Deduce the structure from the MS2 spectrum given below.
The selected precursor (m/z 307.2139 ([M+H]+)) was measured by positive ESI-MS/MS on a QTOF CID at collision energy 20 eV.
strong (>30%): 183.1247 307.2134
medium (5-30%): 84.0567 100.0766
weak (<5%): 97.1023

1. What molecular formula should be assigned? C16H26N4O2
2. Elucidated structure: COC1CC(c2nncn2C)N(C(=O)C2CCCCCC2)C1
